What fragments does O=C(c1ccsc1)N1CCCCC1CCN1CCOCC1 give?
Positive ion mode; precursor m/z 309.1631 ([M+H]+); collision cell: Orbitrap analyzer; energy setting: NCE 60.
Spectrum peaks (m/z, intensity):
peaks:
- {mz: 110.9897, intensity: 100, label: "C5H3OS+"}
- {mz: 222.0946, intensity: 16, label: "C12H16NOS+"}
- {mz: 194.0632, intensity: 14, label: "C10H12NOS+"}
